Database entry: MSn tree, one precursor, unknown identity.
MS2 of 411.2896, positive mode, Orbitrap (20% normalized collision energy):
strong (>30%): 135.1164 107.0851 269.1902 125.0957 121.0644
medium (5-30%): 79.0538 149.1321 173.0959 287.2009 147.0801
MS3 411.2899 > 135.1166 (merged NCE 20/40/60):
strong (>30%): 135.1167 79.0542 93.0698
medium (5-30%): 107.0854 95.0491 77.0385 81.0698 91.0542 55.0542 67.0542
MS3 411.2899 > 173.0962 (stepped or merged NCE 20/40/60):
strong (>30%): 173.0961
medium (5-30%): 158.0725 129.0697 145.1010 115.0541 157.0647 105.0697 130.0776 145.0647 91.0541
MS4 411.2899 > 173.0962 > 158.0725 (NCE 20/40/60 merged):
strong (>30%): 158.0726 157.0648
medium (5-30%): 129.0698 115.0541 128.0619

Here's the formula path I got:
C27H39O3+ -(C17H24O3)-> C10H15+
C27H39O3+ -(C15H26O2)-> C12H13O+ -(CH3)-> C11H10O+
What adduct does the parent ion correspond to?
[M+H]+
Formula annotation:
C27H38O3
Name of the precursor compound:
Boldenone Cypionate
Give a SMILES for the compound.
CC12C=CC(=O)C=C1CCC1C2CCC2(C)C(OC(=O)CCC3CCCC3)CCC12
